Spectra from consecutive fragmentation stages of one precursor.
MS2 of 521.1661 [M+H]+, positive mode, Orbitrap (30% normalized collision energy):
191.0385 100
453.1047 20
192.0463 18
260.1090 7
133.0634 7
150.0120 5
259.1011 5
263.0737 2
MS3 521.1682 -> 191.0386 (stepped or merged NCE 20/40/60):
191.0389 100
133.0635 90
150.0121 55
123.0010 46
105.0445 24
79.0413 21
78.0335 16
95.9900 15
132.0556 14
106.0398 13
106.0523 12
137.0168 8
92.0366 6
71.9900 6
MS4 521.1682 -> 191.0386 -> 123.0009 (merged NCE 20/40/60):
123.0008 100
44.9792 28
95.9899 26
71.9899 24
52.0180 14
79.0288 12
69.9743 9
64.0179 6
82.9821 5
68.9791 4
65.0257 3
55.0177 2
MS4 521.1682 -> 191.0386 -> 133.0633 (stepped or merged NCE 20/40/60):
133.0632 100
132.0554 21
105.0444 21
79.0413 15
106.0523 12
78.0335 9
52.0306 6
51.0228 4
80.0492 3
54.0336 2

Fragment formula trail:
C27H29N4O3S2+ -(C19H22O3S)-> C8H7N4S+
{"formula": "C27H28N4O3S2", "smiles": "Cc1cc(OCc2nnc(SC3CCCC3)n2-c2cccnc2)ccc1-c1ccc(S(C)(=O)=O)cc1"}
